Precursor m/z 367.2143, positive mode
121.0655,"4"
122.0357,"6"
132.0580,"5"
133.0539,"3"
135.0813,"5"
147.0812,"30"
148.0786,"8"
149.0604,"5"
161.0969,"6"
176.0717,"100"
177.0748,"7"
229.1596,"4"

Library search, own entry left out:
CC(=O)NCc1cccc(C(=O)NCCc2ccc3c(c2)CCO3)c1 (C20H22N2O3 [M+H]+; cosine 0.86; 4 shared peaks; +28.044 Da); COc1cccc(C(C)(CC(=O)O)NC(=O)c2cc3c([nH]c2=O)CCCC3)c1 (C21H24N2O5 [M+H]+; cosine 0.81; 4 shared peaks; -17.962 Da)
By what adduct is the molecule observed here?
[M+H]+
Candidate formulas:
C12H28FN8O2P (+3.6 ppm), C21H26N4O2 (+4.0 ppm), C20H30O6 (+7.6 ppm), C18H32F2O3S (+8.2 ppm), C15H31ClN4O4 (+9.9 ppm); 40 CHNOPSFCl formulas within 10 ppm
Neutral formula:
C21H26N4O2
Which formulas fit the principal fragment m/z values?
229.1596 C16H21O+; 176.0717 C10H10NO2+; 161.0969 C11H13O+; 147.0812 C10H11O+; 135.0813 C9H11O+; 122.0357 C5H4N3O+; 121.0655 C8H9O+
What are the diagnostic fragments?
121.0655 = methoxybenzyl
Calc. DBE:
11
Does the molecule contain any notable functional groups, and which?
methoxy; urea; benzene ring; pyrimidine
Suggested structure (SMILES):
COc1ccc2c(c1)CN(C(=O)Nc1ccncn1)C(C1CCCCC1)C2
Which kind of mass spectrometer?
Bruker timsTOF Pro 2
Energy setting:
40 eV
CCS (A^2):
200.3
